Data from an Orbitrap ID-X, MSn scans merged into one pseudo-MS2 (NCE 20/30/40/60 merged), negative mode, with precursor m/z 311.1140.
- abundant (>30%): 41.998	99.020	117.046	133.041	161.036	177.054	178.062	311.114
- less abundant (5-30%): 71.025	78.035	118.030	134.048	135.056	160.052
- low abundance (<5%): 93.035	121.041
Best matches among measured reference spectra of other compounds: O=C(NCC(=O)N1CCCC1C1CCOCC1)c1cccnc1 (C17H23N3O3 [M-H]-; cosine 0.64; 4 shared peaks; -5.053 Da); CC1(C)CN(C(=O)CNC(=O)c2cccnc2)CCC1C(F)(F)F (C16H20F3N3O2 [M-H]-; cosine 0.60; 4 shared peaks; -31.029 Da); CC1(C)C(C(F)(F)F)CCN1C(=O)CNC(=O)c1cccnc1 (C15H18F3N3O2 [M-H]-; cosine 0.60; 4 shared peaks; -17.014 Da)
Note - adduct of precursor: [M-H]-
Possible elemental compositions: C11H16F4N4O2 (+1.1 ppm), C16H24O2S2 (-1.6 ppm), C9H13FN10O2 (+1.9 ppm), C16H16N4O3 (-3.1 ppm); 21 CHNOPSFCl formulas within 5 ppm
Provide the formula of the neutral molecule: C16H16N4O3
Neutral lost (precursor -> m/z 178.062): C8H7NO
Tentative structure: COc1ccc(C=NNC(=O)CNC(=O)c2ccncc2)cc1
